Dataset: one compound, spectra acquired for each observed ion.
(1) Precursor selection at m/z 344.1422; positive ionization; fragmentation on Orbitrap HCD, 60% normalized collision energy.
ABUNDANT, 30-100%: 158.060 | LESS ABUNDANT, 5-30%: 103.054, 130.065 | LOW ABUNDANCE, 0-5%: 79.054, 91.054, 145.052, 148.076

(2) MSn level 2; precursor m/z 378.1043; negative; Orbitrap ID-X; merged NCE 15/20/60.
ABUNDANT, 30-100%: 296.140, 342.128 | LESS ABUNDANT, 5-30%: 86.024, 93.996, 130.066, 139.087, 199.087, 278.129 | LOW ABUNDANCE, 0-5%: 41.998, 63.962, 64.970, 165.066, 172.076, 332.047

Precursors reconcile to 343.1349 from 344.1422 as [M+H]+; 343.1349 from 378.1043 as [M+Cl]-.
formula: C18H21N3O2S
fragments: from the [M+Cl]- precursor, 342.128 C18H20N3O2S-; 296.140 C17H18N3O2-; 278.129 C17H16N3O-; 199.087 C12H11N2O-; 130.066 C9H8N-
smiles: Cc1cccc2cc(C(=O)N3CSCC3C(=O)NCC3CC3)[nH]c12
